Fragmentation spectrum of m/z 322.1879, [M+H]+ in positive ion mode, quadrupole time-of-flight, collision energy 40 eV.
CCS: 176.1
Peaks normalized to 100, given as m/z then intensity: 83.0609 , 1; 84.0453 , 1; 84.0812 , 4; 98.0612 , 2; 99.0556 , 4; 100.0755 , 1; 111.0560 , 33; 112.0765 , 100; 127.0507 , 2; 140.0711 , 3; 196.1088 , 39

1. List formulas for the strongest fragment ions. 196.1088 C9H14N3O2+, 112.0765 C6H10NO+, 111.0560 C5H7N2O+, 99.0556 C4H7N2O+, 84.0812 C5H10N+
2. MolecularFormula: C15H23N5O3
3. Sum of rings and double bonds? 7
4. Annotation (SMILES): Cc1nnc(C2CN(Cc3noc(C(C)(C)C)n3)CC(C)O2)o1
